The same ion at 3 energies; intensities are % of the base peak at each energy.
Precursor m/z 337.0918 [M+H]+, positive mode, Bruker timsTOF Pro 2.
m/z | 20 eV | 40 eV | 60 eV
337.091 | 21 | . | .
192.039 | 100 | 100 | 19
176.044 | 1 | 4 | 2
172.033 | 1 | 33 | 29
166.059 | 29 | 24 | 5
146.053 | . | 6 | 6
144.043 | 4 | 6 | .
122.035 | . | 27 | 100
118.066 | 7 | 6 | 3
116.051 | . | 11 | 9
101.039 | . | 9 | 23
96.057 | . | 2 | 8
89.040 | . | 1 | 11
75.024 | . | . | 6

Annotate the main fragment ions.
192.039 C6H5F3N3O+, 166.059 C5H7F3N3+
Which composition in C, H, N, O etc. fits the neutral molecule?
C15H11F3N4O2
Predicted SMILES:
C#Cc1cccc(NC(=O)C(=O)Nc2ccn(CC(F)(F)F)n2)c1
